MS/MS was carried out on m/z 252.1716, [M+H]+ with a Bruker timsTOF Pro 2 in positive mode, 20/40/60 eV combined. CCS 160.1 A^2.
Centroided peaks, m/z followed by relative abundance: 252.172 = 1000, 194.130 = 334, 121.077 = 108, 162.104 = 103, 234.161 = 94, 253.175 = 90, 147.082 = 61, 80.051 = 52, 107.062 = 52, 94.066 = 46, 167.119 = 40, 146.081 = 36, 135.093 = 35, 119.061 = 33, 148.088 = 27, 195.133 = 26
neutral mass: 251.1634
precursor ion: C13H22N3O2+
fragments: 194.130 C10H16N3O+, 162.104 C9H12N3+, 121.077 C7H9N2+
formula: C13H21N3O2
rdbe: 5
groups: alcohol, methoxy, pyrimidine
smiles: COCc1nc(C)cc(N(CC(C)O)C2CC2)n1
